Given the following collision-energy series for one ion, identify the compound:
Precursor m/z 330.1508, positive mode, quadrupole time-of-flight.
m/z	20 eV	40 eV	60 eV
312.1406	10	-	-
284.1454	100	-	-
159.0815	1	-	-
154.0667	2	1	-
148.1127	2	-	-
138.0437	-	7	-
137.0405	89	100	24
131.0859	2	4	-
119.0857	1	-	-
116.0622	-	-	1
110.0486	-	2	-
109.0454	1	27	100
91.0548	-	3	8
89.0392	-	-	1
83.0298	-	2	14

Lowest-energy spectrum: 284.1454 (C18H19FNO+) on top. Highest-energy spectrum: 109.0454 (C7H6F+) on top.
Question: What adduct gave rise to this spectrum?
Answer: [M+H]+
Question: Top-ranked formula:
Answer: C19H20FNO3
Question: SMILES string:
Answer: CCC(CNC(=O)c1cccc(F)c1C)(C(=O)O)c1ccccc1
Question: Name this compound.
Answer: 2-{[(3-fluoro-2-methylphenyl)formamido]methyl}-2-phenylbutanoic acid
